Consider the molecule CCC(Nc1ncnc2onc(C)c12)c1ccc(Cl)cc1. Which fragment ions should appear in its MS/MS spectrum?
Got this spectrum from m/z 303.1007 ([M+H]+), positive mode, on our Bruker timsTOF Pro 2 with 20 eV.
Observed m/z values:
Product m/z	rel. int.
151.0620	1.00
153.0472	0.46
125.0162	0.27
303.1019	0.25
107.0248	0.09
124.0512	0.08
Collision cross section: 174.3
